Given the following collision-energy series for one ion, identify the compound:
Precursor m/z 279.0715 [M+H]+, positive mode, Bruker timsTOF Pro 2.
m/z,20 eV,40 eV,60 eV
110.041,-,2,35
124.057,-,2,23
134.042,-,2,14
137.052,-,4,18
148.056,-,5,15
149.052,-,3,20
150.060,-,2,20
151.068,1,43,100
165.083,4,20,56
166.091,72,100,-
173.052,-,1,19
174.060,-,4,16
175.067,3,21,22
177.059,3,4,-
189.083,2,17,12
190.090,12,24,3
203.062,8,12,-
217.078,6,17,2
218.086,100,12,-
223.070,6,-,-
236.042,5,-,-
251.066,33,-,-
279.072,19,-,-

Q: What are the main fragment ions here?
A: 175.067 C10H8FN2+; 174.060 C10H7FN2+; 173.052 C10H6FN2+; 166.091 C9H11FN2+; 165.083 C9H10FN2+; 151.068 C8H8FN2+; 150.060 C8H7FN2+; 149.052 C8H6FN2+
Q: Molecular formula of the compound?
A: C12H11FN4OS
Q: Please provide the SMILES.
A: CN1CCN(C(=O)c2csnn2)c2ccc(F)cc21
